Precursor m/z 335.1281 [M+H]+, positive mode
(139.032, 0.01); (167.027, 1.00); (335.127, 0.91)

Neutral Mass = 334.1197
Candidate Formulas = C12H12F2N10 (-1.9 ppm), C18H19FO5 (-2.5 ppm), C16H19ClN4O2 (+3.5 ppm), C11H19FN6O3S (-4.5 ppm); 75 CHNOPSFCl formulas within 10 ppm
Formula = C16H19ClN4O2
Smiles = OC1(Cn2ccnn2)CCN(Cc2cc(Cl)cc3c2OCC3)C1
Instrument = Bruker timsTOF Pro 2
Collision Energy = 20 eV
Ccs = 176.0
